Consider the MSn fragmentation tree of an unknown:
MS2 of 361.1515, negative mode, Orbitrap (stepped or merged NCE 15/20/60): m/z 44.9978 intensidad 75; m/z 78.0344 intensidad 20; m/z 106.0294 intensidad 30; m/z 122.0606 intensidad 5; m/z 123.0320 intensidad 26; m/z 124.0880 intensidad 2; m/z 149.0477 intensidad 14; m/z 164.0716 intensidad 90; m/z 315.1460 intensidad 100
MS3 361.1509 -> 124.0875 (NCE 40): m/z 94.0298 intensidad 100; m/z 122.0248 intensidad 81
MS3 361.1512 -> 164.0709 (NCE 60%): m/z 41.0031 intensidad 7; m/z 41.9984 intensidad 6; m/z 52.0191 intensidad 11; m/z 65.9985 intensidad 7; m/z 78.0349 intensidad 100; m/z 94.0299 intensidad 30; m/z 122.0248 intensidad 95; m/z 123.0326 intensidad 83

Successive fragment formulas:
C17H21N4O5- -(C11H11NO5)-> C6H10N3-
C17H21N4O5- -(C8H11N3O3)-> C9H10NO2-
1. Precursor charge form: [M+HCOO]-
2. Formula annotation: C16H20N4O3
3. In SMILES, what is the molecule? CCc1nn(C)cc1NC(=O)Nc1ccc2c(c1)OC(C)(C)O2
